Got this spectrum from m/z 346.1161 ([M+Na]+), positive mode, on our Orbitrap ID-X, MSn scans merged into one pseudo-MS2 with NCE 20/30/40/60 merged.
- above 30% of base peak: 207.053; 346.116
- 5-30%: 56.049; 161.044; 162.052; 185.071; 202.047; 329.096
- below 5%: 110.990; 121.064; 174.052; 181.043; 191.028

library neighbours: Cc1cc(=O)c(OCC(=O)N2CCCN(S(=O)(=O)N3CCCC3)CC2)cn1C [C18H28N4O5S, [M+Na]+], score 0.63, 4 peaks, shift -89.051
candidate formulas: C18H17N3O3 (-0.3 ppm), C11H17N9OS (-2.5 ppm), C13H17F4N3O2 (+3.7 ppm); 21 CHNOPSFCl formulas within 5 ppm
formula: C18H17N3O3
fragments: 207.053 C11H8N2NaO+; 202.047 C9H9NNaO3+; 185.071 C11H9N2O+; 174.052 C8H9NNaO2+; 162.052 C7H9NNaO2+; 161.044 C7H8NNaO2+
smiles: Cc1cc(=O)c(OCC(=O)Nc2cccc3cccnc23)cn1C
